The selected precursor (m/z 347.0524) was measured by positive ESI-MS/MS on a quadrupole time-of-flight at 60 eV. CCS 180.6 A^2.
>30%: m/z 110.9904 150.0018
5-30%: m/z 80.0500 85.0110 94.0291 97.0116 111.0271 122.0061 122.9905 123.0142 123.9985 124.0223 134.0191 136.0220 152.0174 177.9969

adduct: [M+H]+
formula: C16H14N2O3S2
smiles: O=C(c1cnc(-c2ccco2)s1)N1CCOC(c2ccsc2)C1
